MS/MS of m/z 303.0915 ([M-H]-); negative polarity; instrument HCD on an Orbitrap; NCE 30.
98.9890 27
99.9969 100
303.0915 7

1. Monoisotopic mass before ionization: 304.0994
2. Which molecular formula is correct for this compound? C14H16N4O2S
3. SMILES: Cc1ccc(C(c2sc3ncnn3c2O)N2CCCC2)o1
